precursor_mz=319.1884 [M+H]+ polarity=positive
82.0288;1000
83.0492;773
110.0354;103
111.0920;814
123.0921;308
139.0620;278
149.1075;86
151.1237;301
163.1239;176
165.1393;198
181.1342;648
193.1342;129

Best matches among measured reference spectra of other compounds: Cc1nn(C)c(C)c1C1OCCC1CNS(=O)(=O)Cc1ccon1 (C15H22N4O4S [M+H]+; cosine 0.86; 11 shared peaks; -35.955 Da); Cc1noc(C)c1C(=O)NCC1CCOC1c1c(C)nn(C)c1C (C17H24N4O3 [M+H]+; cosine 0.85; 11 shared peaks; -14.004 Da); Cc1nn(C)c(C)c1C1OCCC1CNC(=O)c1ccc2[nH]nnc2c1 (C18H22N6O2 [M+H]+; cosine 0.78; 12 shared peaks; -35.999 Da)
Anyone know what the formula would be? C15H22N6O2
Groups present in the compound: amide; pyrazole
Compound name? 1-methyl-N-{[(2S,3R)-2-(1,3,5-trimethyl-1H-pyrazol-4-yl)oxolan-3-yl]methyl}-1H-1,2,3-triazole-5-carboxamide
Structural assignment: Cc1nn(C)c(C)c1C1OCCC1CNC(=O)c1cnnn1C
Instrument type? Bruker timsTOF Pro 2
Energy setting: 40 eV
CCS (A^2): 168.7
